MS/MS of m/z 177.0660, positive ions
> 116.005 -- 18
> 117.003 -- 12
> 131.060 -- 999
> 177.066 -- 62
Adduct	[M+H]+
Formula	C9H8N2O2
Fragments	131.060 C8H7N2+
Neutral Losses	CH2O2 (formic acid (or H2O + CO)) to 131.060
Name	2-(1H-indazol-3-yl)acetic acid
Smiles	O=C(O)Cc1[nH]nc2ccccc12
Instrument	Orbitrap ID-X
Collision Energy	NCE 20%
